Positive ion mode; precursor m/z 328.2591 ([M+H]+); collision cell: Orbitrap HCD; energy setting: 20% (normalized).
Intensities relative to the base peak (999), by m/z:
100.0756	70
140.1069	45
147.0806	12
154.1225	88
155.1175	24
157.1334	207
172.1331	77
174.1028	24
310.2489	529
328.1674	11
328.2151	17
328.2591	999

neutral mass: 327.2522
precursor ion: C17H34N3O3+
diagnostic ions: 100.0756 = methylene-morpholinium
formula: C17H33N3O3
rdbe: 3
smiles: C(=O)(NCC(C)(O)CN1CCOCC1)C1CCN(C(C)C)CC1
